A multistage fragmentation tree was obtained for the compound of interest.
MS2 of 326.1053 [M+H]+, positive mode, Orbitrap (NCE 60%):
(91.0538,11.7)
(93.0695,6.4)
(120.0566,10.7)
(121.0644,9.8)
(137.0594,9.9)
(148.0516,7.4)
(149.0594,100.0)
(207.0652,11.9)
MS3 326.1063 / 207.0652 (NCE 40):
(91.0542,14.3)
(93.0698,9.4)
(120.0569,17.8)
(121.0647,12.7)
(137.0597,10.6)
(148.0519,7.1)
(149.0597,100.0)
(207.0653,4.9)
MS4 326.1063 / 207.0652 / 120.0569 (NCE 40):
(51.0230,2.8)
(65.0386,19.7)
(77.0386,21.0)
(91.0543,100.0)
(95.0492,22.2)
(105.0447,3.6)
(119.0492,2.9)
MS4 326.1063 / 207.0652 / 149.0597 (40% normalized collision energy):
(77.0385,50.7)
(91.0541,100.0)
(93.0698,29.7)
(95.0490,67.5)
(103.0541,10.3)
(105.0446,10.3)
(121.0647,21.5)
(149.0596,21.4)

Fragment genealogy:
C15H20NO5S+, minus C4H9NOS gives C11H11O4+, minus C3H3O3 gives C8H8O+
C15H20NO5S+, minus C4H9NOS gives C11H11O4+, minus C2H2O2 gives C9H9O2+
Suggest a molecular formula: C15H19NO5S
Annotated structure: Cc1cc(C(=O)N2CC[S+]([O-])CC2)cc(C)c1OCC(=O)O
